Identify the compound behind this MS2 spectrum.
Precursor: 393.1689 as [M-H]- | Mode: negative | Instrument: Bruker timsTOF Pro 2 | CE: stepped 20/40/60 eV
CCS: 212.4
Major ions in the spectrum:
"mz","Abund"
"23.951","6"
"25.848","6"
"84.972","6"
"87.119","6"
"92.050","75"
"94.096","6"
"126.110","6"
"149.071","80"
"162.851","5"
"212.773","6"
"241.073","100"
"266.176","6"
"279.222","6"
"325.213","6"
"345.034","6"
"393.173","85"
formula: C20H22N6O3
smiles: CNC(=O)c1ccc(NC(=O)CCc2c(C)nc3c(C(N)=O)cnn3c2C)cc1
